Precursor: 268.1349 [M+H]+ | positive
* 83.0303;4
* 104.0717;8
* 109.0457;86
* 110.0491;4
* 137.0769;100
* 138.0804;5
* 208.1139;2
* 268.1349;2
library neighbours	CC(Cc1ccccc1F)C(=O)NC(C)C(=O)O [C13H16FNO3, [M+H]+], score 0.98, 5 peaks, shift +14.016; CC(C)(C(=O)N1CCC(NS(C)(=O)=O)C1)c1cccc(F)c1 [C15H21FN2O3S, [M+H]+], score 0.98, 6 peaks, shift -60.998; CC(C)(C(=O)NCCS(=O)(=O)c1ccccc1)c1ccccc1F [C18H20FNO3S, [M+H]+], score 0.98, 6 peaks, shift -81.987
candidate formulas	C14H18FNO3 (+2.1 ppm), C11H23Cl2N3 (+2.7 ppm), C9H19ClFN5O (+5.3 ppm); 16 CHNOPSFCl formulas within 10 ppm
formula	C14H18FNO3
rdbe	6
smiles	CN(CCC(=O)O)C(=O)C(C)(C)c1cccc(F)c1
instrument	Bruker timsTOF Pro 2
collision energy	20/40/60 eV combined
ccs	158.1
